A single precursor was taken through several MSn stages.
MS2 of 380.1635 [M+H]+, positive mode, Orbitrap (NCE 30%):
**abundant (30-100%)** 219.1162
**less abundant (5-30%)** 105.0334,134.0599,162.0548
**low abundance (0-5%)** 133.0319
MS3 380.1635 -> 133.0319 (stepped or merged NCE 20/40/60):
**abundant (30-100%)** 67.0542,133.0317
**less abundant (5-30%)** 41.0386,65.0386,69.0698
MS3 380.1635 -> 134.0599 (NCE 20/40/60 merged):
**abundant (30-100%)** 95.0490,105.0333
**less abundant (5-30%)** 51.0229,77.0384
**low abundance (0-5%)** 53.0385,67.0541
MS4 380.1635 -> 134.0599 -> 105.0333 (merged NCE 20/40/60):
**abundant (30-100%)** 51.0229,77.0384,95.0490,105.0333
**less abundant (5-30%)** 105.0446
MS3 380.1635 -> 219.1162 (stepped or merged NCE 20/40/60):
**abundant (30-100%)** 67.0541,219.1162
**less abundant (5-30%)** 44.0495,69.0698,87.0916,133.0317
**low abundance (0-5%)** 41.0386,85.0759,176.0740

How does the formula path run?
C18H26N3O4S+ -(C13H17N3O2)-> C5H9O2S+
C18H26N3O4S+ -(C10H18N2O3S)-> C8H8NO+ -(CH3N)-> C7H5O+
C18H26N3O4S+ -(C9H7NO2)-> C9H19N2O2S+
1. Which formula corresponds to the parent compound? C18H25N3O4S
2. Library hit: N-(2-(4-(1,1-dioxidotetrahydro-2H-thiopyran-4-yl)piperazin-1-yl)-2-oxoethyl)benzamide
3. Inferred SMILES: O=C(NCC(=O)N1CCN(C2CCS(=O)(=O)CC2)CC1)c1ccccc1
